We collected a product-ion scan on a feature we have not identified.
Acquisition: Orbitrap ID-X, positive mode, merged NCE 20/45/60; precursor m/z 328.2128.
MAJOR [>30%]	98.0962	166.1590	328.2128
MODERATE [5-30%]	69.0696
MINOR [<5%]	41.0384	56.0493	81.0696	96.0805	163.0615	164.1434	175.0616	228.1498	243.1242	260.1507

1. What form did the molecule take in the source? [M+H]+
2. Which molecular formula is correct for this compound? C18H25N5O
3. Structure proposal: O=c1ccc(-n2cccn2)nn1CC1CCN(C2CCCC2)CC1
4. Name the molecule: 2-[(1-cyclopentylpiperidin-4-yl)methyl]-6-(1H-pyrazol-1-yl)-2,3-dihydropyridazin-3-one
